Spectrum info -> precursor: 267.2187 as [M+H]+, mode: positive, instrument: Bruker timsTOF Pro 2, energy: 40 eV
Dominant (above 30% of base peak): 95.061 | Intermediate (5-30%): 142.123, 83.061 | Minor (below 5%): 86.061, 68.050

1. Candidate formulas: C11H27FN4O2 (-1.4 ppm), C14H26N4O (+2.9 ppm), C7H23FN10 (+8.7 ppm)
2. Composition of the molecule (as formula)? C14H26N4O
3. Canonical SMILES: CC(C)CN1CCOC(CNCc2cncn2C)C1
